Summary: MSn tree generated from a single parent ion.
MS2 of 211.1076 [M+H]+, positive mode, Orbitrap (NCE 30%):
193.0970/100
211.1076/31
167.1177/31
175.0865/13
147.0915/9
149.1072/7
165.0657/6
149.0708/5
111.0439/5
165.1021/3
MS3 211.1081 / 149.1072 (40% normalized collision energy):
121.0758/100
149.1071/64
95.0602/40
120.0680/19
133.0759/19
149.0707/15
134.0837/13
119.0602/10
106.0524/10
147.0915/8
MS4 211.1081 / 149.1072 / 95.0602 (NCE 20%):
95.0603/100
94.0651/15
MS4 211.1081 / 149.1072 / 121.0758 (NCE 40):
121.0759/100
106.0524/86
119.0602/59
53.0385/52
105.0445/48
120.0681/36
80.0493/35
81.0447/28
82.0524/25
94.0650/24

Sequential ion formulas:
C10H15N2O3+, minus CH2O3 gives C9H13N2+, minus C4H6 gives C5H7N2+
C10H15N2O3+, minus CH2O3 gives C9H13N2+, minus C2H4 gives C7H9N2+
{"formula": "C10H14N2O3", "smiles": "Cn1ccnc1C1OCCCC1C(=O)O"}
